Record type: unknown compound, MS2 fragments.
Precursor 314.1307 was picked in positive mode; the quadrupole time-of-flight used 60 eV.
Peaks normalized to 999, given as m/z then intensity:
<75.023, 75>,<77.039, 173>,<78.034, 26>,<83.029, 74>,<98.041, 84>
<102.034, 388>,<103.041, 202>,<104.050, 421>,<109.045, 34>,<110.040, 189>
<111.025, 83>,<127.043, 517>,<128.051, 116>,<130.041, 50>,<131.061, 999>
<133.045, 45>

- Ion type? [M+H]+
- Identify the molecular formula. C17H16FN3O2
- Can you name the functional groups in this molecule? amide; aniline nitrogen; nitrile; benzene ring; aryl fluoride
- Structure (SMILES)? CCOc1cc(F)ccc1NC(=O)CNc1ccc(C#N)cc1
- Name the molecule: 2-[(4-cyanophenyl)amino]-N-(2-ethoxy-4-fluorophenyl)acetamide
